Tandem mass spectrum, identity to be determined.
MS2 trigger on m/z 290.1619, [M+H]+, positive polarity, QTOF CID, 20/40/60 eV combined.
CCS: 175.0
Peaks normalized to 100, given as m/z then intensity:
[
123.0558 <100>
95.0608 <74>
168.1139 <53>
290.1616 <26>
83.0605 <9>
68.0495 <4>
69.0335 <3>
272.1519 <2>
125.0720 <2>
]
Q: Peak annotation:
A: 168.1139 C8H14N3O+, 123.0558 C6H7N2O+, 95.0608 C5H7N2+
Q: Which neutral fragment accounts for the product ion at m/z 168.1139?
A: C6H6N2O
Q: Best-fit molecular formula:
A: C14H19N5O2
Q: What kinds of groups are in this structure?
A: amide; alcohol; imidazole; pyrazole
Q: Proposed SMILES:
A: Cc1cnn(C2C(O)CC2NC(=O)Cc2nc[nH]c2C)c1
